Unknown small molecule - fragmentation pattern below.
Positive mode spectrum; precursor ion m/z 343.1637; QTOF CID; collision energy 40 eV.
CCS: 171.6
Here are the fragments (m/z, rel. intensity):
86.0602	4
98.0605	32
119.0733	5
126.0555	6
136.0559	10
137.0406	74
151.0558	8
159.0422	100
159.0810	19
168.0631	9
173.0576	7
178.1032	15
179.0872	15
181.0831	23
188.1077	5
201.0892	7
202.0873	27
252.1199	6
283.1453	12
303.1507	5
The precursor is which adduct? [M+H]+
Top-ranked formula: C17H21F3N2O2
What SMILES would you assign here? CC(C)(CNC(=O)C1CCC(=O)NC1)c1cccc(C(F)(F)F)c1
